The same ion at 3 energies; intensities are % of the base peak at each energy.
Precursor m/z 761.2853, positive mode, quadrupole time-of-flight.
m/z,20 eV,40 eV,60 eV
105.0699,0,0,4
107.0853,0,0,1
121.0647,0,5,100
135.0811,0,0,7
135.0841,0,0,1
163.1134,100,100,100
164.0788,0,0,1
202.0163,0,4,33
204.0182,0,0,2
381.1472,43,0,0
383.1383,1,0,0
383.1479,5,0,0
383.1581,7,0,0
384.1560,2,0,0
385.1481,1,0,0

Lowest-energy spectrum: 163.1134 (C11H15O+) on top. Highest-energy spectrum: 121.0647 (C8H9O+) on top.
adduct	[2M+H]+
formula	C18H24N2O5S
smiles	c1cc(CNC(=O)c2cc(S(=O)(=O)NC)oc2C)c(C)cc1OCCC
name	2-methyl-N-[(2-methyl-4-propoxyphenyl)methyl]-5-(methylsulfamoyl)furan-3-carboxamide
